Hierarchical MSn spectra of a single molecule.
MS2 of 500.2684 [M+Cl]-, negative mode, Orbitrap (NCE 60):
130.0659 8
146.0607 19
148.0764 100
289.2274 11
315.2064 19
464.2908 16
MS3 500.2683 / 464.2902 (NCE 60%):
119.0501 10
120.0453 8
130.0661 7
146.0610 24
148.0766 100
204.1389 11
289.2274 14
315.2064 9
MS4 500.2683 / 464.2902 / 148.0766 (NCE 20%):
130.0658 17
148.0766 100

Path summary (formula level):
C28H39ClN3O3-, minus ClH gives C28H38N3O3-, minus C19H28N2O2 gives C9H10NO-
1. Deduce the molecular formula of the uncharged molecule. C28H39N3O3
2. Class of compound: Piperidines / Phenylpiperidines
3. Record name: JDTic
4. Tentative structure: CC(C)C(CN1CCC(C)(c2cccc(O)c2)C(C)C1)NC(=O)C1Cc2ccc(O)cc2CN1
